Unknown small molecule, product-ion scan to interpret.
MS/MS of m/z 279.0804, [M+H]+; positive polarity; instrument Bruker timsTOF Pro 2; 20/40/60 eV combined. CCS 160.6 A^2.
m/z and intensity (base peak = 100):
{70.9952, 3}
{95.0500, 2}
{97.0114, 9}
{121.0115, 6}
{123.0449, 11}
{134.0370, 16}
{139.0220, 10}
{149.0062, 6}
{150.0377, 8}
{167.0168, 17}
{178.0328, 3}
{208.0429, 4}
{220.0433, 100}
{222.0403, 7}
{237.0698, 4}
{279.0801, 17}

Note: [M+H]+ assumed; M = 279.0804 - 1.0073 = 278.0731 Da.
Against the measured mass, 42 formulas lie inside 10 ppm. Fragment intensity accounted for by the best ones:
C10H15FN2O4S -1.9 ppm, 91%
C13H14N2O3S +2.2 ppm, 97%
C8H15ClN6OS +5.3 ppm, 94%
C7H15N6O2PS +5.9 ppm, 97%
C10H12F2N2O5 +6.1 ppm, 68%
Rather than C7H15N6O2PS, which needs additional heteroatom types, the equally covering C13H14N2O3S is selected (+2.2 ppm, RDBE 8).
Breaking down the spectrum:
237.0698 C11H13N2O2S+, loss of ketene (C2H2O)
220.0433 C11H10NO2S+, loss of C2H5NO
208.0429 C10H10NO2S+, loss of C3H5NO
150.0377 C8H8NS+, loss of C5H7NO3
97.0114 C5H5S+, loss of C8H10N2O3
Give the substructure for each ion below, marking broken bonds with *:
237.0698 *NCCc1nc(-c2ccc(O)cc2O)cs1
220.0433 *CCc1nc(-c2ccc(O)cc2O)cs1
208.0429 *Cc1nc(-c2ccc(O)cc2O)cs1
All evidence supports C13H14N2O3S with the connectivity C(C)(=O)NCCc1nc(-c2ccc(O)cc2O)cs1.
